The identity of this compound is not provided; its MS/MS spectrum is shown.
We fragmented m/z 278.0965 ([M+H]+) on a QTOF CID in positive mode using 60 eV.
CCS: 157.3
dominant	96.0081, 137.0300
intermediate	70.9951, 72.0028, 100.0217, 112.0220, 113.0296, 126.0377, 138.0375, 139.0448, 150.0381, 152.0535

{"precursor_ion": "C13H16N3O2S+", "formula": "C13H15N3O2S", "groups": "amide; piperidine; thiazole", "smiles": "Cc1csc(C2CCCCN2C(=O)c2ccon2)n1"}
